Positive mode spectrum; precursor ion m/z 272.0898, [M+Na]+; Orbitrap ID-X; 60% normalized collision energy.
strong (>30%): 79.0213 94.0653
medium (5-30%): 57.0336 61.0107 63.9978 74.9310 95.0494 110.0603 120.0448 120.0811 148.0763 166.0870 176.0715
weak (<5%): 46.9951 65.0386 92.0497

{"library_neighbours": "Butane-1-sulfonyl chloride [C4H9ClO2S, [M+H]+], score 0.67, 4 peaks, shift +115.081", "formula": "C13H15NO4", "smiles": "COc1ccc(C)cc1N1CC(C(=O)O)CC1=O"}
